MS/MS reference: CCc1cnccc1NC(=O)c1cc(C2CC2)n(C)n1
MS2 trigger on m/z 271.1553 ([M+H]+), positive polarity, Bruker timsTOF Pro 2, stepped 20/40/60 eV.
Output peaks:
+++, above 30% of base peak: 124.076,149.071 [C8H9N2O+],271.156 [C15H19N4O+]. ++, 5-30%: 80.050 [C5H6N+],109.053. +, below 5%: 95.061 [C5H7N2+],123.092 [C7H11N2+],134.048 [C7H6N2O+],148.087 [C8H10N3+].
Ion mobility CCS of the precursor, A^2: 168.3
